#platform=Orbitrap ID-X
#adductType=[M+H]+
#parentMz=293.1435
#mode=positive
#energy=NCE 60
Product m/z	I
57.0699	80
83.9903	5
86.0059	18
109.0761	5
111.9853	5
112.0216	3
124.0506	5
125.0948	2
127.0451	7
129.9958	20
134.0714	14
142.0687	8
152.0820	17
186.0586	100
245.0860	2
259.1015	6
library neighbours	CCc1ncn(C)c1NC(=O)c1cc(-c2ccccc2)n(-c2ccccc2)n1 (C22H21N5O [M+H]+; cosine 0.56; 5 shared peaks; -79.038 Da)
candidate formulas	C8H19F3N4O4 (+1.3 ppm), C14H20N4OS (+1.5 ppm), C11H21FN4O2S (-2.4 ppm), C9H15F3N8 (-3.3 ppm), C13H25ClN2OS (-4.8 ppm); 12 CHNOPSFCl formulas within 5 ppm
formula	C14H20N4OS
fragments	152.0820 C7H10N3O+, 142.0687 C7H12NS+, 134.0714 C7H8N3+, 86.0059 C3H4NS+, 57.0699 C4H9+
groups	amide; pyrazole; thiazole
smiles	CCc1nn(C)cc1NC(=O)c1csc(C(C)(C)C)n1
